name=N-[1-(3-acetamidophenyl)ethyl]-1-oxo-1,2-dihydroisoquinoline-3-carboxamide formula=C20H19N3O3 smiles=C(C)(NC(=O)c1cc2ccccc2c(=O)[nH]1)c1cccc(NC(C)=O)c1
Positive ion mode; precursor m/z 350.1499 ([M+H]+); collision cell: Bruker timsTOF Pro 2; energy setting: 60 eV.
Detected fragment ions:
strong (>30%): 120.0813 144.0453
medium (5-30%): 77.0386 89.0388 93.0576 94.0655 103.0545 118.0651
weak (<5%): 91.0546 93.0699 117.0336 119.0727
CCS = 180.2
